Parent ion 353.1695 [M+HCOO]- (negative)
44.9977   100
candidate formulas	C14H23F3N2O2 (+0.4 ppm), C12H20N8O2 (+1.2 ppm), C17H25FN2S (-3.1 ppm), C10H25N6O3P (-4.1 ppm); 11 CHNOPSFCl formulas within 5 ppm
formula	C14H23F3N2O2
smiles	O=C(NCC1CCCC(C(F)(F)F)C1)NCC1CCCO1
instrument	Orbitrap ID-X
collision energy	NCE 60%
